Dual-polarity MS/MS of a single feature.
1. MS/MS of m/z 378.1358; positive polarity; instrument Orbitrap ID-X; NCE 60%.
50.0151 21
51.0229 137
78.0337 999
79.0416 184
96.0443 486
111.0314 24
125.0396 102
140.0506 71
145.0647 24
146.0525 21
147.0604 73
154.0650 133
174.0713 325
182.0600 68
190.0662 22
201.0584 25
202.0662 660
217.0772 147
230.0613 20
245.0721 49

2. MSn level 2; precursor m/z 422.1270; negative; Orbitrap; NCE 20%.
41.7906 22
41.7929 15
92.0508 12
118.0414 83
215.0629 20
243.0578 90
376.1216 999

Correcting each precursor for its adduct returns 377.1285 from 378.1358 as [M+H]+, 377.1288 from 422.1270 as [M+HCOO]-.
1. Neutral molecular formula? C20H16FN5O2
2. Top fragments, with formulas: from the [M+HCOO]- precursor, 376.1216 C20H15FN5O2-; 243.0578 C13H8FN2O2-; 118.0414 C6H4N3-
3. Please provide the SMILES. O=C(Cn1nnc2ccccc21)NCc1ccc(Oc2cccnc2)c(F)c1
